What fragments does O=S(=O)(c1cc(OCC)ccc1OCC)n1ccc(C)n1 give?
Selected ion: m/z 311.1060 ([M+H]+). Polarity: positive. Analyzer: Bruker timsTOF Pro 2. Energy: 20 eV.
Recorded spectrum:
S, above 30% of base peak: 137.060 / 156.996 / 185.027
M, 5-30%: 109.065 / 165.091 / 229.053 / 311.106
W, below 5%: 119.050 / 153.055 / 181.086 / 183.048 / 211.044
